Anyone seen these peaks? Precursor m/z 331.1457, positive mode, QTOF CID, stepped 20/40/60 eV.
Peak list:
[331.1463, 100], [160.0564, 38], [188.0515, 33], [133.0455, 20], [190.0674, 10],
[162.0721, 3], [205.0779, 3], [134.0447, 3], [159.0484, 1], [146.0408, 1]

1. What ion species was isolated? [M+H]+
2. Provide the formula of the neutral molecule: C18H19FN2O3
3. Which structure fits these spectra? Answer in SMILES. Cc1nc2cc(F)ccc2cc1C(=O)NC1CCC(C(=O)O)CC1
